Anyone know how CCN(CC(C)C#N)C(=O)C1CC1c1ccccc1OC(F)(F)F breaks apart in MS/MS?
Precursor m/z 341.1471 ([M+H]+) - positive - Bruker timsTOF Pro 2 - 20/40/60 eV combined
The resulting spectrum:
111.056 (18), 115.055 (100), 117.066 (8), 139.088 (13), 142.066 (12), 143.050 (34), 145.046 (18), 161.089 (8), 201.053 (9), 211.037 (10), 228.064 (16), 229.047 (63), 256.095 (51), 274.106 (17), 286.105 (7), 341.148 (69)
